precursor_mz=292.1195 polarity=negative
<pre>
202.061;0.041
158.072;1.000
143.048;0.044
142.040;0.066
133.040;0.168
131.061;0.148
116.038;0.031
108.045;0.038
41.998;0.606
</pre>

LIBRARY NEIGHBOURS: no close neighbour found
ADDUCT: [M-H]-
FORMULA: C16H15N5O
SMILES: Cc1cc(NC(=O)c2cncc(-c3cnn(C)c3)c2)ccn1
INSTRUMENT: Orbitrap ID-X
COLLISION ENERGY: NCE 60%
